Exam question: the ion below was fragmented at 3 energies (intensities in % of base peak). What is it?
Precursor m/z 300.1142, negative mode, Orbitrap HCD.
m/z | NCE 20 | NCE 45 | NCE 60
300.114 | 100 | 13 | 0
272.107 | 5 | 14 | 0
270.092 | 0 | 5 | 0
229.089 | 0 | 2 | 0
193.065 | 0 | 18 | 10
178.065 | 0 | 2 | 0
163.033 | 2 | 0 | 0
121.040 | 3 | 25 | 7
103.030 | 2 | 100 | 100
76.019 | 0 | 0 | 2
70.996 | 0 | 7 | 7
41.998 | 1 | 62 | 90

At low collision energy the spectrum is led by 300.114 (C19H14N3O-); at high energy, 103.030 (C6H3N2-) takes over.
adduct: [M-H]-
fragments: 121.040 C6H5N2O-; 103.030 C6H3N2-; 41.998 CNO-
formula: C19H15N3O
smiles: c12cccc3c(C=NNC(=O)c4cccnc4)ccc(c13)CC2
